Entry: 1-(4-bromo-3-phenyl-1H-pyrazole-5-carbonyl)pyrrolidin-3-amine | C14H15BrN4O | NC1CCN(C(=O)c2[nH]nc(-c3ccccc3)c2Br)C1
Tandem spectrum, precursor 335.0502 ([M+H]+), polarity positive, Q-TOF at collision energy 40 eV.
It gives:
[70.0657,27] (C4H8N+);[114.0468,34];[142.0417,20];[142.0533,39] (C9H6N2+);[192.9658,52];[193.9610,57];[248.9660,999] (C10H6BrN2O+);[289.0101,22] (C12H10BrN4+);
[289.9925,35] (C12H9BrN3O+)
